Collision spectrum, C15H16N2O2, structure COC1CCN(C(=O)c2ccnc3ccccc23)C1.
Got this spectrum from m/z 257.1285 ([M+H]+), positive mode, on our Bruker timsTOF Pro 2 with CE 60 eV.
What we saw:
strong (above 30% of base peak) at m/z 129.0578 [C9H7N+]	130.0654 [C9H8N+].
medium (5-30%) at m/z 77.0392 [C6H5+]	102.0468	103.0530	128.0502 [C9H6N+]	143.0732	144.0807.
weak (below 5%) at m/z 101.0392	169.0772 [C11H9N2+].
Ion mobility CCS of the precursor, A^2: 160.4
